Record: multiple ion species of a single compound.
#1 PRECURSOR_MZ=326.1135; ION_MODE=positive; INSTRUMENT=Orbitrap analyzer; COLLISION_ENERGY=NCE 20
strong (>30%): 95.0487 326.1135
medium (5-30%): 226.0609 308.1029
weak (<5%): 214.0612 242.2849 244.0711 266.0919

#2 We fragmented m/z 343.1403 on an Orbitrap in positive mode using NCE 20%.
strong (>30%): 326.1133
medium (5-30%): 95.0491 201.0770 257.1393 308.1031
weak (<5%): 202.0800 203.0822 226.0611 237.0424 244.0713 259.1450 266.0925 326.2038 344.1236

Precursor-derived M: 325.1062 from 326.1135 as [M+H]+; 325.1065 from 343.1403 as [M+NH4]+.
formula	C17H15N3O4
fragments	from the [M+NH4]+ precursor, 326.1133 C17H16N3O4+, 308.1031 C17H14N3O3+, 95.0491 C6H7O+
smiles	Cc1ccc(CC(=O)Nc2cccc(-n3ccc(C(=O)O)n3)c2)o1
